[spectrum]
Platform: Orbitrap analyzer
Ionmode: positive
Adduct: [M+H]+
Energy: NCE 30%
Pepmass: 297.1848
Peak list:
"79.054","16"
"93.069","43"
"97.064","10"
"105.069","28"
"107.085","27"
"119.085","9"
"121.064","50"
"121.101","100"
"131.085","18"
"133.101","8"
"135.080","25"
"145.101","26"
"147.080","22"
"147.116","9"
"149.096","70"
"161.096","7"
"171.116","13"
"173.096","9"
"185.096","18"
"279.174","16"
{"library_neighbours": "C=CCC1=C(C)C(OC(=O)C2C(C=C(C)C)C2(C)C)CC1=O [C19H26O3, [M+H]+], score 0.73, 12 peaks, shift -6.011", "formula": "C20H24O2", "precursor_ion": "C20H25O2+", "name": "Exemestane", "smiles": "C1=CC2(C)C(=CC1=O)C(=C)CC1C2CCC2(C)C(=O)CCC12"}
